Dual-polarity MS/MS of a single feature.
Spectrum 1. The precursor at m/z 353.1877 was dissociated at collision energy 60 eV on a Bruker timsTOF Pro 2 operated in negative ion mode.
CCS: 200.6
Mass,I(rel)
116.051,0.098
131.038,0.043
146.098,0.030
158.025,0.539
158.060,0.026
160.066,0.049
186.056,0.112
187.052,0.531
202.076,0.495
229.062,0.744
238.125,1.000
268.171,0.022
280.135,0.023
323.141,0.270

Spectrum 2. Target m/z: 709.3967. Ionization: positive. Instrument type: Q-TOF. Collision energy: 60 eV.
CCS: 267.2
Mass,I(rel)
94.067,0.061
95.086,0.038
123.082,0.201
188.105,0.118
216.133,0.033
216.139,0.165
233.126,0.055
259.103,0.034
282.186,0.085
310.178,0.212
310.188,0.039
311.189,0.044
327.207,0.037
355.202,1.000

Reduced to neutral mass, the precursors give 354.1950 from 353.1877 as [M-H]-; 354.1947 from 709.3967 as [2M+H]+.
FORMULA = C21H26N2O3
FRAGMENTS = from the [M-H]- precursor, 323.141 C19H19N2O3-; 238.125 C16H16NO-; 229.062 C12H9N2O3-; 202.076 C11H10N2O2-; 186.056 C11H8NO2-
SMILES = CCC1(c2ccc(NC(=O)C3C4CCCCC43)cc2)CCC(=O)NC1=O
